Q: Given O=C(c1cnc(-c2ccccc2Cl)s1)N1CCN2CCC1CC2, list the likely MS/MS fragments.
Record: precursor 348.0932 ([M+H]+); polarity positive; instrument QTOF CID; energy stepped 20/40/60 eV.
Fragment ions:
348.0943 100
265.0206 26
238.0097 4
221.9789 43
193.9836 65
84.0815 11
Ion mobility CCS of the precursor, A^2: 189.0
